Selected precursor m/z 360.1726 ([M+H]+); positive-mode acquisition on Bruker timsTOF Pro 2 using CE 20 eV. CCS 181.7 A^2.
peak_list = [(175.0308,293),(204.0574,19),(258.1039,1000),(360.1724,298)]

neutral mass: 359.1645
formula: C19H22FN3O3
precursor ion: C19H23FN3O3+
smiles: O=C(c1cc2nccnc2cc1F)N1CCC(OCC2CCCO2)CC1
name: 6-fluoro-7-{4-[(oxolan-2-yl)methoxy]piperidine-1-carbonyl}quinoxaline
